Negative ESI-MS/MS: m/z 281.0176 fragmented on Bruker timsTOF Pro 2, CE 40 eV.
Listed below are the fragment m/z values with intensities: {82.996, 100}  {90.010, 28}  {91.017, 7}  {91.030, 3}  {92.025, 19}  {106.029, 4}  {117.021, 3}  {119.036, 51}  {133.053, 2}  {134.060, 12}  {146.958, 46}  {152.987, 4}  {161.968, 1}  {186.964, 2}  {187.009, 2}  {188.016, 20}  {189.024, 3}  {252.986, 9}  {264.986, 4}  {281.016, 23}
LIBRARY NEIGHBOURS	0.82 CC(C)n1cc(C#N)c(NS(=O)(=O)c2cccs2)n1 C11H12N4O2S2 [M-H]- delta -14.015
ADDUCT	[M-H]-
NEUTRAL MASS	282.0245
FORMULA	C10H10N4O2S2
FRAGMENTS	264.986 C9H5N4O2S2-; 252.986 C8H5N4O2S2-; 152.987 C4HN4OS-; 146.958 C4H3O2S2-; 119.036 C5H3N4-; 92.025 C4H2N3-; 90.010 C4N3-; 82.996 C4H3S-
SMILES	CCn1ncc(C#N)c1NS(=O)(=O)c1cccs1
